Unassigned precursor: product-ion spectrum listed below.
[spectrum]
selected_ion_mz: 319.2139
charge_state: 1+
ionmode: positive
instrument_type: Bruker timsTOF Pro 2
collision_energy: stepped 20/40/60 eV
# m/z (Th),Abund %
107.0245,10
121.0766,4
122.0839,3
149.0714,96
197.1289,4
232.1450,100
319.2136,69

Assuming [M+H]+, subtracting the adduct gives 319.2139 - 1.0073 = 318.2066 Da for the neutral.
Accurate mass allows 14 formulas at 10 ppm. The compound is C17H26N4O2 (+3.3 ppm, 7 rings plus double bonds).
Explaining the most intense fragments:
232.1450 C13H18N3O+, loss of morpholine (C4H9NO)
197.1289 C10H17N2O2+, loss of C7H10N2
149.0714 C8H9N2O+, loss of C9H18N2O
121.0766 C7H9N2+, loss of C10H18N2O2
107.0245 C5H3N2O+, loss of C12H24N2O
Annotation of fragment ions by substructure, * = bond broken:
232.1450 *CC1CCCN1C(=O)c1cnc2n1CCCC2
197.1289 *C(=O)N1CCCC1CN1CCOCC1
149.0714 *C(=O)c1cnc2n1CCCC2
121.0766 *c1cnc2n1CCCC2
Result: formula C17H26N4O2, SMILES O=C(c1cnc2n1CCCC2)N1CCCC1CN1CCOCC1
